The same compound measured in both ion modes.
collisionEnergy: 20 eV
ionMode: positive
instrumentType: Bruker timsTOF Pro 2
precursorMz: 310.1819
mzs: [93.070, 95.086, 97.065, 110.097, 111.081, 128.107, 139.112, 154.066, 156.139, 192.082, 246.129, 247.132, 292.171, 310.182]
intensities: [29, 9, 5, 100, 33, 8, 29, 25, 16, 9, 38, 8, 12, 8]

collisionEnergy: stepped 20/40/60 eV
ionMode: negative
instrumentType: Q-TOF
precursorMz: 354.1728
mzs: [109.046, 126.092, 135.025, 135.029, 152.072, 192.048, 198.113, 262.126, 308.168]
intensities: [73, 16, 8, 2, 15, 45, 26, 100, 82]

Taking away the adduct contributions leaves 309.1746 from 310.1819 as [M+H]+; 309.1746 from 354.1728 as [M+HCOO]-.
MolecularFormula:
C17H24FNO3
Q: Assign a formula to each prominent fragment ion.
from the [M+H]+ precursor, 246.129 C15H17FNO+, 139.112 C9H15O+, 111.081 C7H11O+, 110.097 C7H12N+, 93.070 C7H9+
Structure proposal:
c1ccc(CC(=O)NCC2(O)CC(OCC)C2(C)C)cc1F
